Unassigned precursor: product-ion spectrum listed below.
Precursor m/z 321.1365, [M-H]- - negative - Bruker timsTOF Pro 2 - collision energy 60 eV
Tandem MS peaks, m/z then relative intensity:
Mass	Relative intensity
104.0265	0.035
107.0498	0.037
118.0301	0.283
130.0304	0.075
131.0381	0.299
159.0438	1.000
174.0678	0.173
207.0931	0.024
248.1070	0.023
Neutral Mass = 322.1430
Formula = C18H18N4O2
Smiles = Cc1cccc(NC(=O)COc2ccc(-c3ncnn3C)cc2)c1
Name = 2-[4-(1-methyl-1H-1,2,4-triazol-5-yl)phenoxy]-N-(3-methylphenyl)acetamide
